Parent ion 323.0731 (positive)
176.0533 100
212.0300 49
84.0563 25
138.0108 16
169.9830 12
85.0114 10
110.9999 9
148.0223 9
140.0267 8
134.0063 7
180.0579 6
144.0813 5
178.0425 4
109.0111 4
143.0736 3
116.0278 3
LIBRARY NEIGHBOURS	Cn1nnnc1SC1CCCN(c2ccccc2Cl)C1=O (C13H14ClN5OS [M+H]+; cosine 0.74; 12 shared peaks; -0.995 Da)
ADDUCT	[M+H]+
CANDIDATE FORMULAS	C7H14F4N6S2 (+0.2 ppm), C14H15ClN4OS (+1.0 ppm), C16H12F2O5 (+1.7 ppm); 93 CHNOPSFCl formulas within 10 ppm
FORMULA	C14H15ClN4OS
PRECURSOR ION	C14H16ClN4OS+
FRAGMENTS	212.0300 C10H11ClNS+; 176.0533 C10H10NS+; 84.0563 C3H6N3+
NAME	1-(2-chlorophenyl)-3-[(4-methyl-4H-1,2,4-triazol-3-yl)sulfanyl]piperidin-2-one
SMILES	Cn1cnnc1SC1CCCN(c2ccccc2Cl)C1=O
INSTRUMENT	Bruker timsTOF Pro 2
COLLISION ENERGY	60 eV
CCS	169.2
